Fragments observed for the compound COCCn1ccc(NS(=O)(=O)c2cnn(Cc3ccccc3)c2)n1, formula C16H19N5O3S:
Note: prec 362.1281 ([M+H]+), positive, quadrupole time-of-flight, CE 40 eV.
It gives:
n;ProductMz;RelativeIntensity;label
1;81.0456;6;C4H5N2+
2;83.0486;8;
3;91.0551;100;C7H7+
4;96.0565;26;C4H6N3+
5;108.0563;32;C5H6N3+
6;140.0824;8;C6H10N3O+
7;141.0904;13;
8;152.0826;3;
9;173.0955;5;
10;186.1034;15;
11;230.1293;4;
CCS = 185.4
